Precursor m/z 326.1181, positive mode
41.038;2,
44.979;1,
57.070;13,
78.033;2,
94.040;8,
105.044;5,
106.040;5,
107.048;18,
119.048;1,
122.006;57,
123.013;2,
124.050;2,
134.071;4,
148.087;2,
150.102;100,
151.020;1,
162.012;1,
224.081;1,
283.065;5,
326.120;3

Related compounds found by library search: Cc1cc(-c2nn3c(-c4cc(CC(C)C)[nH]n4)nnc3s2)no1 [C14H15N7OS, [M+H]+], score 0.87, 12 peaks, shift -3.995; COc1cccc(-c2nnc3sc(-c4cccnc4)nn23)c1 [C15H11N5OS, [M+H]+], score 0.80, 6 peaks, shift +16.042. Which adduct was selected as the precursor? [M+H]+. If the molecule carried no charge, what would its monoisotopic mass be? 325.1110. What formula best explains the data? C15H15N7S. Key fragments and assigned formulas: 105.044 C6H5N2+, 57.070 C4H9+. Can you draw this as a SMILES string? CC(C)Cc1cc(-c2nnc3sc(-c4ccncc4)nn23)n[nH]1. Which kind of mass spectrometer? Orbitrap ID-X. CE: 60% (normalized).
